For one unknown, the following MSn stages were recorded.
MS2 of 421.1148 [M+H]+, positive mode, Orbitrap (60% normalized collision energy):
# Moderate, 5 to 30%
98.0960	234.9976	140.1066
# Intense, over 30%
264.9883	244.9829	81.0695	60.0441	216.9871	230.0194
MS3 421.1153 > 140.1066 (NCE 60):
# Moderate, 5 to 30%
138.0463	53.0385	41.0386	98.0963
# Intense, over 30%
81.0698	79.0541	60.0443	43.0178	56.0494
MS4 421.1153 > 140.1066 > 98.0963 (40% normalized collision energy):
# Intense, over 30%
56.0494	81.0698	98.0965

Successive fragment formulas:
C21H23ClFN2O2S+ -(C13H9ClFNOS)-> C8H14NO+ -(C2H2O)-> C6H12N+
So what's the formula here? C21H22ClFN2O2S. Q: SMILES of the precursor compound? CC(=O)NC1CCC(NC(=O)c2c(F)cccc2Sc2ccc(Cl)cc2)CC1.
